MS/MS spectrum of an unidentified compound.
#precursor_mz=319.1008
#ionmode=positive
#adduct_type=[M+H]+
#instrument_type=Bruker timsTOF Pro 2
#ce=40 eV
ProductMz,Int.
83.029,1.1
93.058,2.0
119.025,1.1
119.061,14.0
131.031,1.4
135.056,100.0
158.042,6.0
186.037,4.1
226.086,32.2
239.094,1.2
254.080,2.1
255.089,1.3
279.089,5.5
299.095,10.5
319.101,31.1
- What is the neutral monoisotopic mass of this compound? 318.0928
- Elemental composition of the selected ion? C15H13F2N4O2+
- Which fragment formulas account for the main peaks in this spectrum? 299.095 C15H12FN4O2+, 279.089 C15H11N4O2+, 158.042 C7H6F2NO+
- Which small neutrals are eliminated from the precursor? FH (hydrogen fluoride) to 299.095
- Formula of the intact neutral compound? C15H12F2N4O2
- Sum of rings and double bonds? 11
- Inferred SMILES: Cc1ccc(-c2noc(-c3ccnc(OCC(F)F)c3)n2)cn1
